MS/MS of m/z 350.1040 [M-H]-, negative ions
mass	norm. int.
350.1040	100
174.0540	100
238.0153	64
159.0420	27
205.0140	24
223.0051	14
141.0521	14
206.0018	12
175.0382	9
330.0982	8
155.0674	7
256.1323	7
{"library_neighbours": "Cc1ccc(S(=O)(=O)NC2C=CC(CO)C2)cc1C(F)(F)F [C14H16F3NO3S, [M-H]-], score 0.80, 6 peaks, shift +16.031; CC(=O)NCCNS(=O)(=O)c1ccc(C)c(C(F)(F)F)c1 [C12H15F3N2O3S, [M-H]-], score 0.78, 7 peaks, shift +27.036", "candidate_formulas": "C15H20F3NO3S (-0.9 ppm), C11H19FN5O5P (+1.4 ppm), C8H17F4N7O2S (+3.5 ppm), C20H18ClN3O (-7.3 ppm), C13H22FN3O3S2 (+7.4 ppm); 88 CHNOPSFCl formulas within 10 ppm", "formula": "C15H20F3NO3S", "smiles": "Cc1ccc(S(=O)(=O)NC2CCC(CO)CC2)cc1C(F)(F)F", "instrument": "Bruker timsTOF Pro 2", "collision_energy": "40 eV", "ccs": "179.3"}
